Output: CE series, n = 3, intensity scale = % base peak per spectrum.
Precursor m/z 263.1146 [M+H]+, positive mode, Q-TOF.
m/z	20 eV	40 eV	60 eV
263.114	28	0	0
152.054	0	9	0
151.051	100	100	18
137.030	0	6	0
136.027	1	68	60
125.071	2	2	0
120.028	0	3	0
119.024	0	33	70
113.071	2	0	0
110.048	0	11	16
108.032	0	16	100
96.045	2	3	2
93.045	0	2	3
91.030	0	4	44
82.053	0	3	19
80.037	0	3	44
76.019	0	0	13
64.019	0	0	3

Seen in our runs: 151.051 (C7H7N2O2+) tops the low-energy scan, 108.032 (C5H4N2O+) tops the high-energy scan.
1. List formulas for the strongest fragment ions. 151.051 C7H7N2O2+; 136.027 C6H4N2O2+; 119.024 C6H3N2O+; 110.048 C5H6N2O+; 108.032 C5H4N2O+; 91.030 C5H3N2+; 82.053 C4H6N2+; 80.037 C4H4N2+
2. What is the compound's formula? C12H14N4O3
3. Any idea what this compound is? 1-(6-methoxypyridin-3-yl)-3-[(3-methyl-1,2-oxazol-5-yl)methyl]urea
4. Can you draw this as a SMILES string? COc1ccc(NC(=O)NCc2cc(C)no2)cn1
